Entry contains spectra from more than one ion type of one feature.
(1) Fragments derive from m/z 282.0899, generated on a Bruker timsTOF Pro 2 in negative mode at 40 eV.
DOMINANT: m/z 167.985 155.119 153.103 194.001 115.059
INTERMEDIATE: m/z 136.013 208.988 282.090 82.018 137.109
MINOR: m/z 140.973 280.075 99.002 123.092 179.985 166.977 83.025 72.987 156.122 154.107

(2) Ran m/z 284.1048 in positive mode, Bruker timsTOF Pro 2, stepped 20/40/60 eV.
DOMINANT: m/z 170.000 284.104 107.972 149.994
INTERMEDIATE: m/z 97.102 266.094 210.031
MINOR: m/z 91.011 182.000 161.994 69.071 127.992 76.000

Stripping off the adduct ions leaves 283.0972 from 282.0899 as [M-H]-; 283.0975 from 284.1048 as [M+H]+.
1. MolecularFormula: C10H16F3N3OS
2. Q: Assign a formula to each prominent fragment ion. from the [M-H]- precursor, 194.001 C5H3F3N3S-, 179.985 C4HF3N3S-, 167.985 C3HF3N3S-
3. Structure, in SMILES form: CC(C)(C)CC(CO)Nc1nc(C(F)(F)F)ns1
